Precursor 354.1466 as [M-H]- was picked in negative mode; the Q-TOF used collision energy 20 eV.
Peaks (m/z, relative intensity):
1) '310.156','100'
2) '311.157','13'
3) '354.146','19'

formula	C19H21N3O4
neutral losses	CO2 (carbon dioxide) to 310.156
name	5-({2-methyl-5-[(morpholin-4-yl)methyl]phenyl}carbamoyl)pyridine-2-carboxylic acid
smiles	Cc1ccc(CN2CCOCC2)cc1NC(=O)c1ccc(C(=O)O)nc1
